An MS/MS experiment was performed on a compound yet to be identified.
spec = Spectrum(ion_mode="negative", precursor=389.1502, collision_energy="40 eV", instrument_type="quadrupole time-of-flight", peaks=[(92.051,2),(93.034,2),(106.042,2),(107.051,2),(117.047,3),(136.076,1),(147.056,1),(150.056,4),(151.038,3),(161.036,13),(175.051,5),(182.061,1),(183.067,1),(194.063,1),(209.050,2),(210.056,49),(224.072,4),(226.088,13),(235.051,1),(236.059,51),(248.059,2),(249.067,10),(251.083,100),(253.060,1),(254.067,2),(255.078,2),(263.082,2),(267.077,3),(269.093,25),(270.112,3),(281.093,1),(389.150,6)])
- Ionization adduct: [M-H]-
- What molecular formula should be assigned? C23H22N2O4
- Best-matching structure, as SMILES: COc1ccc(C(=O)Nc2ccccc2C(=O)NCCc2ccc(O)cc2)cc1
